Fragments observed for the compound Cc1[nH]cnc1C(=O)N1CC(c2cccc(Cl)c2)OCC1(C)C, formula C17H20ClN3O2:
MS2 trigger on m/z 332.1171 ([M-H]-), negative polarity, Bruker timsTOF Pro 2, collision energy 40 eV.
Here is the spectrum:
153.011	999
81.045	745
125.035	634
196.109	317
178.097	282
148.088	219
106.040	138
107.061	135
152.029	91
152.024	54
260.058	48
138.067	47
194.093	46
124.051	44
Ion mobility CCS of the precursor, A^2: 203.5
